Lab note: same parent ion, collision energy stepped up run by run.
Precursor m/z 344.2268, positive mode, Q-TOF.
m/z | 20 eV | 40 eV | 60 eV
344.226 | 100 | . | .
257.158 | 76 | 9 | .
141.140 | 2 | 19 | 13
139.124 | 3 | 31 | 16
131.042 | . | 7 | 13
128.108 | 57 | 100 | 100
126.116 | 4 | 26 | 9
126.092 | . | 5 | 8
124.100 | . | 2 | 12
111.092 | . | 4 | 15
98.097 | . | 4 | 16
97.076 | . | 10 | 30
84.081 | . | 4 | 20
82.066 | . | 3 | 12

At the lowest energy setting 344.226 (C16H28F2N5O+) is the base peak; at the highest, 128.108 (C7H14NO+) is.
Which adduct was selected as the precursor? [M+H]+. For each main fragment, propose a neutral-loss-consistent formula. 257.158 C12H19F2N4+; 141.140 C8H17N2+; 139.124 C8H15N2+; 131.042 C5H5F2N2+; 128.108 C7H14NO+; 126.116 C7H14N2+; 111.092 C6H11N2+; 98.097 C6H12N+. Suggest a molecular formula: C16H27F2N5O. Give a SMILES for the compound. CC(CN1CCOCC1)N1CCN(Cc2nccn2C(F)F)CC1.
